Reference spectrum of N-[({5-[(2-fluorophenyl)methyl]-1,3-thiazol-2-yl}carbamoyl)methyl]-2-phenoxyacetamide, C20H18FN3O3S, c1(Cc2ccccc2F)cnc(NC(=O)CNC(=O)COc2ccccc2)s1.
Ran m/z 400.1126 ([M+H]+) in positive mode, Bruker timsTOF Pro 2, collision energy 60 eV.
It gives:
77.0390 [161],
79.0546 [53],
83.0296 [32],
107.0495 [197],
109.0453 [1000],
113.0170 [24],
133.0450 [42],
150.0723 [21],
209.0548 [554],
211.0504 [41],
221.0547 [74]
Ion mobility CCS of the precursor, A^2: 200.1
